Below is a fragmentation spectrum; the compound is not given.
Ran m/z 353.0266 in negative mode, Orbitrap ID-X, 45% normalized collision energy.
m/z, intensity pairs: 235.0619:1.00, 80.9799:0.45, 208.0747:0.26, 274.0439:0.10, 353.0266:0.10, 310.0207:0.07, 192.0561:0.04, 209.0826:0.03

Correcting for [M-H]-, the parent compound comes out at 353.0266 + 1.0073 = 354.0339 Da.
Accurate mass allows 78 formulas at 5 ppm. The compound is C17H11ClN4OS (-0.9 ppm, 14 rings plus double bonds).
Subformula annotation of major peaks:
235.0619 C13H7N4O-, loss of C4H3ClS
209.0826 C12H9N4-, loss of C5HClOS
208.0747 C12H8N4-, loss of C5H2ClOS
192.0561 C12H6N3-, loss of C5H4ClNOS
80.9799 C4HS-, loss of C13H9ClN4O
Pieces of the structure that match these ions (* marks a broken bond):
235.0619 *C(=O)Nc1ccc(-c2nc3ccncc3[nH]2)cc1
209.0826 *Nc1ccc(-c2nc3ccncc3[nH]2)cc1
208.0747 *Nc1ccc(-c2nc3ccncc3[nH]2)cc1
192.0561 *c1ccc(-c2nc3ccncc3[nH]2)cc1
Compound: O=C(Nc1ccc(-c2nc3ccncc3[nH]2)cc1)c1csc(Cl)c1; Formula: C17H11ClN4OS
